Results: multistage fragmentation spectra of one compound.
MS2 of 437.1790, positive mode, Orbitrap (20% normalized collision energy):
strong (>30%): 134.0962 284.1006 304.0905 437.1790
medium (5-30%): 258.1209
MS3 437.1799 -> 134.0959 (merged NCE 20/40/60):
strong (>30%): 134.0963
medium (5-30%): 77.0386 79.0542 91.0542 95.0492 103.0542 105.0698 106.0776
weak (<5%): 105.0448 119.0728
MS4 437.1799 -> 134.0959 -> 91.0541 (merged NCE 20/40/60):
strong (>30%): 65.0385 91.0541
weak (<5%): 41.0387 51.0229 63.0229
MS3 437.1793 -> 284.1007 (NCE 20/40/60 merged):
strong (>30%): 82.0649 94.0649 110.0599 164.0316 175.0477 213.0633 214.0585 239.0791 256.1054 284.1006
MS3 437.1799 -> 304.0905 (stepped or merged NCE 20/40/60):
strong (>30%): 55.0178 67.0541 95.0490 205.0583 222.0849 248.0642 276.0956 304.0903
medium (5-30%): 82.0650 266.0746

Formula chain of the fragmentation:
C21H24F3N4O3+ -(C12H12F3N3O3)-> C9H12N+ -(C2H5N)-> C7H7+
C21H24F3N4O3+ -(C8H11NO2)-> C13H13F3N3O+
C21H24F3N4O3+ -(C9H11N)-> C12H13F3N3O3+
Adduct: [M+H]+
Formula: C21H23F3N4O3
Smiles: Cc1ccc(N2CC(C(=O)N3CCC(c4nnc(C(F)(F)F)o4)CC3)CC2=O)cc1C
